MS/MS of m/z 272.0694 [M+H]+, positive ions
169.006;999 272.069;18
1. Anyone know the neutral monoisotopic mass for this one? 271.0611
2. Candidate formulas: C12H14ClNO4 (+3.6 ppm), C10H19ClFNS2 (-3.8 ppm), C18H9NO2 (-4.4 ppm), C11H9N7S (-7.0 ppm); 35 CHNOPSFCl formulas within 10 ppm
3. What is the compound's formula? C12H14ClNO4
4. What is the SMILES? CN(CCC(=O)O)Cc1cc(Cl)c2c(c1)OCO2
5. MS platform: Bruker timsTOF Pro 2
6. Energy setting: 20 eV
7. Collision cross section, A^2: 159.6
